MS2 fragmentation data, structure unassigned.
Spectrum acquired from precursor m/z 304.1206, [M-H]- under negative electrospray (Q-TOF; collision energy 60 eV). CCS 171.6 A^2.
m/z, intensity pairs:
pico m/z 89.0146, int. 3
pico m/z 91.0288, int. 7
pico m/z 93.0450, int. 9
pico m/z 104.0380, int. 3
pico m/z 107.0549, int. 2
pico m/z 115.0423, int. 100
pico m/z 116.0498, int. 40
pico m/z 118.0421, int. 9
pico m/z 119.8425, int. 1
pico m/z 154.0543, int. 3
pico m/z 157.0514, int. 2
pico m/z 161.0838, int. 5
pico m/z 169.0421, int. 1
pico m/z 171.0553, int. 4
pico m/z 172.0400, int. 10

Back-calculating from [M-H]-, 304.1206 + 1.0073 yields a neutral mass of 305.1279 Da.
29 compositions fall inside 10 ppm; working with C17H15N5O (+0.7 ppm; RDBE 13).
So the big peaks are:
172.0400 C8H4N4O-, loss of C9H10N
161.0838 C8H9N4-, loss of C9H5NO
118.0421 C6H4N3-, loss of C11H10N2O
116.0498 C8H6N-, loss of C9H8N4O
115.0423 C8H5N-, loss of C9H9N4O
Proposed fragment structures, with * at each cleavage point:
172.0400 *C(=O)N(*)Cc1nnc2ccccn12
161.0838 *N(C)Cc1nnc2ccccn12
118.0421 *c1nnc2ccccn12
116.0498 *c1cc2ccccc2[nH]1
Pretty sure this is c1ccc2nnc(CN(C)C(=O)c3cc4ccccc4[nH]3)n2c1 - formula checks out as C17H15N5O.
